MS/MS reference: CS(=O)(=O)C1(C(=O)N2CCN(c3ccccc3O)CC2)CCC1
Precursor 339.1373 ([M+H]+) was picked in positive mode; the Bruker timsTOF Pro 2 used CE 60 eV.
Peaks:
**S [>30%]** 120.045 [C7H6NO+] 122.061 [C7H8NO+] 136.076 [C8H10NO+]
**M [5-30%]** 77.040 [C6H5+] 93.034 [C6H5O+] 94.066 [C6H8N+] 95.050 [C6H7O+] 133.053 [C8H7NO+] 134.061 [C8H8NO+] 146.061 [C9H8NO+] 148.077 [C9H10NO+] 163.087 [C9H11N2O+]
